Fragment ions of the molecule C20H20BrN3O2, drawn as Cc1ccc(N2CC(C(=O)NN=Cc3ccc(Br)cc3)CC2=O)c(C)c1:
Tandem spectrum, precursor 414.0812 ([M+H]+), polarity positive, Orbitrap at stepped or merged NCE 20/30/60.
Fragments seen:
- large (over 30%): 134.0961
- medium (5 to 30%): 292.9922 105.0695 414.0808 216.1018
- small (up to 5%): 181.9599 280.9921 107.0852
